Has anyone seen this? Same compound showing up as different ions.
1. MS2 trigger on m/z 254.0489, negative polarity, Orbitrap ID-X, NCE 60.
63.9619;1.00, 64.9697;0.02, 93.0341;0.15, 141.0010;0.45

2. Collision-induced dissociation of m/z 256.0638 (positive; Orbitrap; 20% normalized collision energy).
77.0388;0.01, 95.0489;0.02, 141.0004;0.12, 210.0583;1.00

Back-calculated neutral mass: 255.0562 from 254.0489 as [M-H]-; 255.0565 from 256.0638 as [M+H]+.
1. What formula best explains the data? C11H13NO4S
2. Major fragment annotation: from the [M+H]+ precursor, 210.0583 C10H12NO2S+; 141.0004 C6H5O2S+
3. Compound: (2R)-1-(benzenesulfonyl)pyrrolidine-2-carboxylic acid
4. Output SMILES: O=C(O)C1CCCN1S(=O)(=O)c1ccccc1
